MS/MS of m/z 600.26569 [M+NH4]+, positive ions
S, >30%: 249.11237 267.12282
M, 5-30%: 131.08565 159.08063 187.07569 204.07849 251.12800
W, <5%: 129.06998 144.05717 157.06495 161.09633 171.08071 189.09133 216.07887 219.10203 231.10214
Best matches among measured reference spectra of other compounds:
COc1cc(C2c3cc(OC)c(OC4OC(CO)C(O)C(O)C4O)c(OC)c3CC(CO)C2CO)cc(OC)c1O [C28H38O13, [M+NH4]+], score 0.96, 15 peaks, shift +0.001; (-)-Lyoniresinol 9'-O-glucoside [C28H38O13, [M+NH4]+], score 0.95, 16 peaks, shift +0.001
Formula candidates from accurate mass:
C28H38O13 (+1.1 ppm), C28H40FN2O6PS (-1.7 ppm), C27H34ClF3N6O3 (-2.5 ppm), C20H41F2N4O9PS (+3.2 ppm); 293 CHNOPSFCl formulas within 5 ppm
MolecularFormula:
C28H38O13
Molecular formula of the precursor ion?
C28H42NO13+
Which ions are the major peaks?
267.12282 C14H19O5+, 249.11237 C14H17O4+, 159.08063 C11H11O+
Proposed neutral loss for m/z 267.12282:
C14H23NO8
Canonical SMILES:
COc1cc(C2c3c(cc(OC)c(O)c3OC)CC(COC3OC(CO)C(O)C(O)C3O)C2CO)cc(OC)c1O
MS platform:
Orbitrap ID-X
Collision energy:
NCE 15/20/60 merged
